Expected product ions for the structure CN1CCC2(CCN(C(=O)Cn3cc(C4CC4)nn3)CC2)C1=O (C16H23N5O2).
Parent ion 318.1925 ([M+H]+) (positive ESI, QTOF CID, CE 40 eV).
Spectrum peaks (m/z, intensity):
(94.0654, 0.248)
(96.0811, 0.240)
(110.0966, 0.079)
(112.0760, 0.130)
(122.0607, 0.065)
(139.0870, 0.176)
(153.1027, 0.078)
(167.1185, 0.869)
(169.1339, 1.000)
(181.1343, 0.322)
